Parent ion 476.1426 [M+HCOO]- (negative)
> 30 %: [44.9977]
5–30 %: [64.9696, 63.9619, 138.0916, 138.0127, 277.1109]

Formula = C20H25N5O2S2
Groups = amide, thioether, piperidine, thiophene
Name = N-CYCLOPROPYL-1-{6-[({[(THIOPHEN-2-YL)METHYL]CARBAMOYL}METHYL)SULFANYL]PYRIDAZIN-3-YL}PIPERIDINE-3-CARBOXAMIDE
Smiles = O=C(CSc1ccc(N2CCCC(C(=O)NC3CC3)C2)nn1)NCc1cccs1
Instrument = Orbitrap ID-X
Collision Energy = 60% (normalized)
